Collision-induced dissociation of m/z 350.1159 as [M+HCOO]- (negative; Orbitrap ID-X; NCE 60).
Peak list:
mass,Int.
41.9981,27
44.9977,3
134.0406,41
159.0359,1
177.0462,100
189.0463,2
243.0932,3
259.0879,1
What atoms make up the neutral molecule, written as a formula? C15H16FN3O3
SMILES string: NC(=O)C1(O)CCN(C(=O)c2cc3c(F)cccc3[nH]2)CC1
